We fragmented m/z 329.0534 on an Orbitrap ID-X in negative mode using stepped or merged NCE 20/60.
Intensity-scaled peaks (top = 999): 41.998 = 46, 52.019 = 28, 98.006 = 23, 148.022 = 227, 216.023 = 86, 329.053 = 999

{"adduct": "[M-H]-", "neutral_mass": "330.0609", "precursor_ion": "C15H13N4OS2-", "fragments": "148.022 C8H6NS-; 41.998 CNO-", "diagnostic_ions": "41.998 = cyanate", "formula": "C15H14N4OS2", "rdbe": "11", "groups": "amide, thioether, benzene ring, pyrazole, thiazole", "smiles": "C1SCc2c1nn(C)c2NC(=O)c1ccc2nc(C)sc2c1"}
